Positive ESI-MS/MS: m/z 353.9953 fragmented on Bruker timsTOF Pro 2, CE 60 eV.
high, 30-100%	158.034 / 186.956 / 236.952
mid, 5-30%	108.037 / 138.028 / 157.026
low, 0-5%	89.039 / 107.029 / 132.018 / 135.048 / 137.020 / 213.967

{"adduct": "[M+H]+", "neutral_mass": "352.9874", "precursor_ion": "C12H12BrF3NO3+", "fragments": "236.952 C8H5BrF3+; 186.956 C7H5BrF+; 158.034 C8H5F3+; 157.026 C8H4F3+; 138.028 C8H4F2+", "formula": "C12H11BrF3NO3", "rdbe": "6", "groups": "carboxylic acid; amide; benzene ring; trifluoromethyl; aryl bromide", "smiles": "CC(C(=O)O)C(=O)NCc1ccc(Br)cc1C(F)(F)F"}
